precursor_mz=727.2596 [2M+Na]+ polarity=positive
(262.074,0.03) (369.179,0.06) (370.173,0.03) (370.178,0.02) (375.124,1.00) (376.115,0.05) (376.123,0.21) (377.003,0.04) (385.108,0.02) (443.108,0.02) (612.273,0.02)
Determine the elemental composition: C19H17FN4O2. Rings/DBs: 13. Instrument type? Bruker timsTOF Pro 2. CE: stepped 20/40/60 eV. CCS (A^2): 259.6.
